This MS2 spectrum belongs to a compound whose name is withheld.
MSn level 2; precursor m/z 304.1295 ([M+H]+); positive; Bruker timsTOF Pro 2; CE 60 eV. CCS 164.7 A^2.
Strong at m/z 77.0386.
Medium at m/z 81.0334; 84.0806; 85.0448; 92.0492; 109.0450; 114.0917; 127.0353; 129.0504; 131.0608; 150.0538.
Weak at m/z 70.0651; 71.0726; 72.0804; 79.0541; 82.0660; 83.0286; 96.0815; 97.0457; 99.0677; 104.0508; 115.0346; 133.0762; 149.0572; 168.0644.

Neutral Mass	303.1219
Precursor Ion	C15H18N3O4+
Fragments	131.0608 C8H7N2+, 81.0334 C5H5O+, 77.0386 C6H5+
Formula	C15H17N3O4
Rdbe	9
Smiles	CC1CN(C(=O)Cn2c(-c3ccccc3)noc2=O)CCO1
